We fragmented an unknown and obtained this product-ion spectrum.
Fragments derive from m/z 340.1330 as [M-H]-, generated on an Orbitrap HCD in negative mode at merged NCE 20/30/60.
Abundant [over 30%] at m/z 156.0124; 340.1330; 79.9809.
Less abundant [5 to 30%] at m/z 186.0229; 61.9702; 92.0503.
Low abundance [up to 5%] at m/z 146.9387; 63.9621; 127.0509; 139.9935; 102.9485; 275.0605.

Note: [M-H]- assumed; M = 340.1330 + 1.0073 = 341.1403 Da.
Only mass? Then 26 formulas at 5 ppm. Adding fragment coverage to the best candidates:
C10H24ClN7O2S +0.6 ppm, 97%
C9H24N7O3PS +1.1 ppm, 97%
C15H23N3O4S -1.9 ppm, 97%
Coverage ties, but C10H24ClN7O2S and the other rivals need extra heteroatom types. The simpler C15H23N3O4S is right (-1.9 ppm; RDBE 6).
With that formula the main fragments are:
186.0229 C7H8NO3S-, loss of C8H14N2O
156.0124 C6H6NO2S-, loss of C9H16N2O2
92.0503 C6H6N-, loss of C9H16N2O4S
79.9809 H2NO2S-, loss of C15H20N2O2
61.9702 NOS-, loss of C15H22N2O3
Give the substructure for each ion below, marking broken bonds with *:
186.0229 *c1cc(S(N)(=O)=O)ccc1OC
156.0124 *c1ccc(S(N)(=O)=O)cc1*
79.9809 *S(N)(=O)=O
The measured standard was Levosulpiride (C15H23N3O4S), SMILES CCN1CCCC1CNC(=O)c1cc(S(N)(=O)=O)ccc1OC.
What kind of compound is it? Benzenoids > Benzene and substituted derivatives > Benzenesulfonamides
